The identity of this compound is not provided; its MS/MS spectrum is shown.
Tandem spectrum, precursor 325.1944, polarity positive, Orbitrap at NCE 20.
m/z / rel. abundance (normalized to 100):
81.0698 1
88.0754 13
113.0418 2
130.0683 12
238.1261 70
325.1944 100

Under [M+H]+, neutral M equals 325.1944 - 1.0073 = 324.1871 Da.
Note: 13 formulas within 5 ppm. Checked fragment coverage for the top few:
C17H28N2O2S -0.1 ppm, 100%
C12H29ClN6S +2.6 ppm, 87%
C10H25FN8OS +4.7 ppm, 100%
Coverage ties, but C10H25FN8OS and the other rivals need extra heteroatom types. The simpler C17H28N2O2S is right (-0.1 ppm; RDBE 5).
Breaking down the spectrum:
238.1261 C13H20NOS+, loss of morpholine (C4H9NO)
130.0683 C6H12NS+, loss of C11H17NO2
88.0754 C4H10NO+, loss of C13H19NOS
Q: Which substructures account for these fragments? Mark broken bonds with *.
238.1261 *C1(CNC(=O)C2CC=CCC2)CCSCC1
130.0683 *NCC1(*)CCSCC1
88.0754 *N1CCOCC1
Identified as O=C(NCC1(N2CCOCC2)CCSCC1)C1CC=CCC1 (molecular formula C17H28N2O2S).
